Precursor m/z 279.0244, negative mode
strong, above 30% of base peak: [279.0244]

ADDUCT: [M-H]-
FORMULA: C12H9FN2O3S
INSTRUMENT: Orbitrap ID-X
COLLISION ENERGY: NCE 20%
